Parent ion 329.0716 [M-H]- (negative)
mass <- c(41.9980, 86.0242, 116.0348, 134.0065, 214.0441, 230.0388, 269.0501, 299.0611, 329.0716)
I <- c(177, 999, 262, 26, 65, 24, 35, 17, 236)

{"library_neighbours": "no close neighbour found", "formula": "C15H14N4O3S", "fragments": "269.0501 C13H9N4OS-, 214.0441 C11H8N3S-, 116.0348 C4H6NO3-, 86.0242 C3H4NO2-, 41.9980 CNO-", "diagnostic_ions": "41.9980 = cyanate", "smiles": "O=C(NC(CO)CO)c1nccnc1-c1nc2ccccc2s1", "instrument": "Orbitrap ID-X", "collision_energy": "20% (normalized)"}
